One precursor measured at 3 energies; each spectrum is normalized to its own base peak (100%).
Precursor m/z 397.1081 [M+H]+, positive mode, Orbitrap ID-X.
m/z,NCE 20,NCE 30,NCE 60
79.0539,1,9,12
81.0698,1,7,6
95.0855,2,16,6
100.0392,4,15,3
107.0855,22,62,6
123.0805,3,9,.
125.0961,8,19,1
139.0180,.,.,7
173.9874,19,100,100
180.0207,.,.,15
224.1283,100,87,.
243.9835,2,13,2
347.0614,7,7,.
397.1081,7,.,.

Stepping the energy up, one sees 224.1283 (C12H18NO3+) lose its lead to 173.9874 (C7H6Cl2N+).
Main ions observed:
224.1283 C12H18NO3+; 180.0207 C9H7ClNO+; 173.9874 C7H6Cl2N+; 125.0961 C8H13O+; 107.0855 C8H11+; 100.0392 C4H6NO2+; 95.0855 C7H11+; 79.0539 C6H7+
Elemental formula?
C19H22Cl2N2O3
Molecular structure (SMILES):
C1(=O)CC(C(=O)N2CC(C3CCOCC3)C2)CN1c1cc(Cl)cc(Cl)c1
Which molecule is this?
1-(3,5-dichlorophenyl)-4-[3-(oxan-4-yl)azetidine-1-carbonyl]pyrrolidin-2-one
